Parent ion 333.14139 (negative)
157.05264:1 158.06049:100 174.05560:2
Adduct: [M-H]-
Formula: C18H20F2N2O2
Precursor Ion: C18H19F2N2O2-
Fragments: 158.06049 C10H8NO-
Groups: amide; benzene ring; pyridine
Smiles: Cc1c(C(=O)NC2CCC(C(F)F)CC2)[nH]c(=O)c2ccccc12
Instrument: Orbitrap ID-X
Collision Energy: NCE 60%
